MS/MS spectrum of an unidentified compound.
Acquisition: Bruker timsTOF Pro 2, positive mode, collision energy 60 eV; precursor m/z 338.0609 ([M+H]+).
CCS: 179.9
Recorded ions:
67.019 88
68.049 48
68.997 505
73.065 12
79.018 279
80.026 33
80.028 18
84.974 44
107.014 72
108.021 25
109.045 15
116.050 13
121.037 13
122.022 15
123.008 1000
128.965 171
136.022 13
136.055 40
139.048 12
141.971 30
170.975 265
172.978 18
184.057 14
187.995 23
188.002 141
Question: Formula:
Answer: C14H12FN3O4S
Question: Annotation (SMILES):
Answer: Cc1ccc(-c2noc(-c3cc(S(N)(=O)=O)c(C)o3)n2)cc1F
Question: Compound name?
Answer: 5-[3-(3-fluoro-4-methylphenyl)-1,2,4-oxadiazol-5-yl]-2-methylfuran-3-sulfonamide
